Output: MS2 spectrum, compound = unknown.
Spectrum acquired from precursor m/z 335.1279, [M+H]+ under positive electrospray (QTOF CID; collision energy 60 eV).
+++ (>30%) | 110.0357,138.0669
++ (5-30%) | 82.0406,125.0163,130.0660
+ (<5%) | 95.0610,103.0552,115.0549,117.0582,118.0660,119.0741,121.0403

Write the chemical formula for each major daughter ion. 138.0669 C6H8N3O+; 130.0660 C9H8N+; 125.0163 C7H6Cl+; 110.0357 C4H4N3O+; 82.0406 C3H4N3+. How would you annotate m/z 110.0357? C4H4N3O+. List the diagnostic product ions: 125.0163 = chlorobenzyl. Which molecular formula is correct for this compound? C16H19ClN4O2. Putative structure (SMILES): CCn1cc(NC(=O)N2CCOC(c3cccc(Cl)c3)C2)cn1.
